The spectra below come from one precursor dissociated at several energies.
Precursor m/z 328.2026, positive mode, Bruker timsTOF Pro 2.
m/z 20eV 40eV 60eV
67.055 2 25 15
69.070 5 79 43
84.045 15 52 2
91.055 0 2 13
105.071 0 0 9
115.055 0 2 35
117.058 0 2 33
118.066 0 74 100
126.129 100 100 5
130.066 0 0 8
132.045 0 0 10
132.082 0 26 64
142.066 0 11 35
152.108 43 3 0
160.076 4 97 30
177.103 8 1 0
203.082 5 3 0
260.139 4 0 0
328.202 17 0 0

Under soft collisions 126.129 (C8H16N+) leads; under hard collisions 118.066 (C8H8N+) leads.
{"adduct": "[M+H]+", "formula": "C19H25N3O2", "smiles": "O=C1CC(CNC(=O)N(C2CCCC2)C2CC2)c2ccccc2N1"}
